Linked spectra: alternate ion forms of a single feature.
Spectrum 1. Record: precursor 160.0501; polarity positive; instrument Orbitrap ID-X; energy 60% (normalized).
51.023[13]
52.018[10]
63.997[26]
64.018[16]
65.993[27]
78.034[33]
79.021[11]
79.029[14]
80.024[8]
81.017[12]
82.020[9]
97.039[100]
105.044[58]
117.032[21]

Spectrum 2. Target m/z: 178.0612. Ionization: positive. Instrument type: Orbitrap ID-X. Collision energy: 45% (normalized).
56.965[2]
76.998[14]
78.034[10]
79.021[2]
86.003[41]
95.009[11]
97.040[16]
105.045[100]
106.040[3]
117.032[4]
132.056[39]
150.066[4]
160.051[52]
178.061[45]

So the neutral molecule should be 177.0534 from 160.0501 as [M+H-H2O]+; 177.0539 from 178.0612 as [M+H]+.
Formula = C8H7N3O2
Fragments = from the [M+H]+ precursor, 160.051 C8H6N3O+; 150.066 C7H8N3O+; 132.056 C7H6N3+; 117.032 C6H3N3+
Name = 2-methylpyrazolo[1,5-a]pyrimidine-3-carboxylic acid
Smiles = Cc1nn2cccnc2c1C(=O)O
